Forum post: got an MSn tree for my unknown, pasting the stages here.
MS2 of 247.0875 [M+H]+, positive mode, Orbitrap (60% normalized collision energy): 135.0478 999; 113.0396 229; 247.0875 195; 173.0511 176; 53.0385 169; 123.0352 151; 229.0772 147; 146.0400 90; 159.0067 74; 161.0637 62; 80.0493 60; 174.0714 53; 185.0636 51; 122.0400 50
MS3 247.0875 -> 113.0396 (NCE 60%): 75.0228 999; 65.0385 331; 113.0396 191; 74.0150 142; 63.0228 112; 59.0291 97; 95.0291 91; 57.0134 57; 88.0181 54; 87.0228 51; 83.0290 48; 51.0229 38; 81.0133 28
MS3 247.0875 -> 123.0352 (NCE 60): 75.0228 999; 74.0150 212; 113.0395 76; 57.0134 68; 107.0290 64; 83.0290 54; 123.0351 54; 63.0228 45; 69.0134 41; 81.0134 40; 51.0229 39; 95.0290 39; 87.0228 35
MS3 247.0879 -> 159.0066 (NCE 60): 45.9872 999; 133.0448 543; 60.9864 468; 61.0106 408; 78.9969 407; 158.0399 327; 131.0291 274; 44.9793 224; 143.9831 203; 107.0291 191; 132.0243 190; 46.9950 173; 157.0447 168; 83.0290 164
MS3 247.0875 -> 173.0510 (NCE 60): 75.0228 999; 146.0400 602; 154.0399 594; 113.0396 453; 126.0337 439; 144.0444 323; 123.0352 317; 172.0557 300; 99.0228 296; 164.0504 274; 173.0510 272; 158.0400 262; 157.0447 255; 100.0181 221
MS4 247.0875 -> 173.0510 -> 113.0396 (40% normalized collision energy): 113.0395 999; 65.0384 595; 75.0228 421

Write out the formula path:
C13H12FN2O2+ -(C3H6O2)-> C10H6FN2+
formula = C13H11FN2O2
smiles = O=C(O)c1nn(-c2cccc(F)c2)c2c1CCC2
